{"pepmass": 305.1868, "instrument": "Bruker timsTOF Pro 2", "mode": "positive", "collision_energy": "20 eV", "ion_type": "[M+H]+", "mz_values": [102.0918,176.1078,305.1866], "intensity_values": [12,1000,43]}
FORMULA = C17H24N2O3
FRAGMENTS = 176.1078 C11H14NO+
SMILES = CN(C)C1(C(=O)N2CCCC(O)C2)COc2ccccc2C1
NAME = 1-[3-(dimethylamino)-3,4-dihydro-2H-1-benzopyran-3-carbonyl]piperidin-3-ol
